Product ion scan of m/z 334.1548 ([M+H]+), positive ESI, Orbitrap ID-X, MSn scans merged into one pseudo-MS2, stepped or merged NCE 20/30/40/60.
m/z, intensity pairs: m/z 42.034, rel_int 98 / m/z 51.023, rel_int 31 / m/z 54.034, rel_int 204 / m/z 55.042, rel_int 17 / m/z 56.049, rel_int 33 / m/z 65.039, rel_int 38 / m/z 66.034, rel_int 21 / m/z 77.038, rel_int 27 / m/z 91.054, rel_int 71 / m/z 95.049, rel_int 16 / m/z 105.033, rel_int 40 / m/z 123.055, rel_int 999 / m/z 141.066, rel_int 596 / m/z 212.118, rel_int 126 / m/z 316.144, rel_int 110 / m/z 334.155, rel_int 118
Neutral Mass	333.1477
Precursor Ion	C20H20N3O2+
Fragments	316.144 C20H18N3O+; 212.118 C13H14N3+; 123.055 C6H7N2O+; 105.033 C7H5O+; 91.054 C7H7+
Neutral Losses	H2O (water) to 316.144
Diagnostic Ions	105.033 = benzoyl; 77.038 = phenyl
Formula	C20H19N3O2
Rdbe	13
Groups	amide; ketone; benzene ring; pyrazole
Smiles	Cc1ccc(NC(=O)c2cc(C)n(C)n2)c(C(=O)c2ccccc2)c1
